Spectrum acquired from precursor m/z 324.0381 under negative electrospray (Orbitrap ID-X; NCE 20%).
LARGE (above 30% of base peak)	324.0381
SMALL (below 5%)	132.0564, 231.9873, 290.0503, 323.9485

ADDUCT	[M-H]-
CANDIDATE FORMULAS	C8H12ClF4N3O4 (+0.4 ppm), C15H11N5S2 (-0.6 ppm), C8H13Cl2N7O3 (-1.0 ppm); 41 CHNOPSFCl formulas within 5 ppm
FORMULA	C15H11N5S2
PRECURSOR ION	C15H10N5S2-
GROUPS	benzene ring, pyridine, thiazole
SMILES	c12cc(-c3csc(Nc4cnccc4C)n3)ccc1nsn2
